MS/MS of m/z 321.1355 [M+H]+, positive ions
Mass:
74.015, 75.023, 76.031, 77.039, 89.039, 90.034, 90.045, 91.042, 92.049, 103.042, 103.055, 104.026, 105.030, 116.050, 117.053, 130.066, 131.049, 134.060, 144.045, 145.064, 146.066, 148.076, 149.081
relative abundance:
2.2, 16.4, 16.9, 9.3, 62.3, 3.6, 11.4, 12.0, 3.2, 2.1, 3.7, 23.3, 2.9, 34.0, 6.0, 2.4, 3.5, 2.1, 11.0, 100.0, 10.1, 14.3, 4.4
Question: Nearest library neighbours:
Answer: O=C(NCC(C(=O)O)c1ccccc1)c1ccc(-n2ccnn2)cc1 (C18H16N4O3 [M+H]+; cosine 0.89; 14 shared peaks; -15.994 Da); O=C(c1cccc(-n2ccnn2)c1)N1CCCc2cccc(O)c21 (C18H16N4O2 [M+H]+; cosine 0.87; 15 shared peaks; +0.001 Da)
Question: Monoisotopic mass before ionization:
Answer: 320.1273
Question: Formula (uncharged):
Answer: C18H16N4O2
Question: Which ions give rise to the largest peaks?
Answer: 148.076 C9H10NO+; 145.064 C10H9O+; 144.045 C9H6NO+; 116.050 C8H6N+; 91.042 C6H5N+; 89.039 C7H5+; 76.031 C6H4+; 75.023 C6H3+
Question: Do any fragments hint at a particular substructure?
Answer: 77.039 = phenyl
Question: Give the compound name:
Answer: 1-[4-(1H-1,2,3-triazol-1-yl)benzoyl]-1,2,3,4-tetrahydroquinolin-8-ol
Question: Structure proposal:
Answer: O=C(c1ccc(-n2ccnn2)cc1)N1CCCc2cccc(O)c21
Question: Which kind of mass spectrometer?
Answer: Bruker timsTOF Pro 2
Question: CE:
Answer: 60 eV
Question: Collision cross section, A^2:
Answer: 183.1
